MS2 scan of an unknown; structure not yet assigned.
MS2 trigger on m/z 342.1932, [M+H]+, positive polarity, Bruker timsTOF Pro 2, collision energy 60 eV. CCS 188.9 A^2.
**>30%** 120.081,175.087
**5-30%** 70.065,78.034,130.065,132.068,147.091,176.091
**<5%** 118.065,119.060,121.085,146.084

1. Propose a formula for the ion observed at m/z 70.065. C4H8N+
2. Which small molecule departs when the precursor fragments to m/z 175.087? C8H13N3O
3. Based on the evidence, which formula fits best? C18H23N5O2
4. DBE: 10
5. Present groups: amide; methoxy; aniline nitrogen; pyridine; pyrrolidine; imidazole
6. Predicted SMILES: COC1CC(c2ncc[nH]2)N(C(=O)c2ccc(N3CCCC3)nc2)C1
7. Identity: 5-[(4R)-2-(1H-imidazol-2-yl)-4-methoxypyrrolidine-1-carbonyl]-2-(pyrrolidin-1-yl)pyridine
